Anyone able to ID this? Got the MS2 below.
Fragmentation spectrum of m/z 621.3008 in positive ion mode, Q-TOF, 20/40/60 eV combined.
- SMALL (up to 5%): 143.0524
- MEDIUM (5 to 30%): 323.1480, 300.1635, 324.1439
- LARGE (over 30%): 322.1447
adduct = [2M+Na]+
formula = C15H25NO3S
groups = carboxylic acid; amide; thioether; piperidine
smiles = O=C(O)CCC1CCCN(C(=O)CC2CCSCC2)C1
name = 3-{1-[2-(thian-4-yl)acetyl]piperidin-3-yl}propanoic acid
